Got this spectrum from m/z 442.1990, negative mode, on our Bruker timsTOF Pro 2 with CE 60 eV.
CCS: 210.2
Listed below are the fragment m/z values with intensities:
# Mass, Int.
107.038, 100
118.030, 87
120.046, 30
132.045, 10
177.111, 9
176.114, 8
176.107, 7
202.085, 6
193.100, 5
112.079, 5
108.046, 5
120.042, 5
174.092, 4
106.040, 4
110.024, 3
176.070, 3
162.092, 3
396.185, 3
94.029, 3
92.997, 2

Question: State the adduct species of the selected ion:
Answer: [M+HCOO]-
Question: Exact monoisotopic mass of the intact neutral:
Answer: 397.2002
Question: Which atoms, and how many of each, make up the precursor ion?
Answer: C23H28N3O6-
Question: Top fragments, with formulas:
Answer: 120.046 C7H6NO-, 118.030 C7H4NO-, 107.038 C6H5NO-
Question: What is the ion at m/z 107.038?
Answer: C6H5NO-
Question: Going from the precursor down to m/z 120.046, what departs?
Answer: C16H22N2O5
Question: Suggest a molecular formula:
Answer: C22H27N3O4
Question: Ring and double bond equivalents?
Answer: 11
Question: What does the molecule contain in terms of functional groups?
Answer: amide, aniline nitrogen, benzene ring, piperidine, furan
Question: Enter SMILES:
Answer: CCC1CN(CC(=O)NC2CCN(C(=O)c3ccco3)CC2)c2ccccc2O1
